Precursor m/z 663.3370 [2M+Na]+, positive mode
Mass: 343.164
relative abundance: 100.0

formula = C17H24N2O4
instrument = Bruker timsTOF Pro 2
collision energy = 40 eV
ccs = 244.9
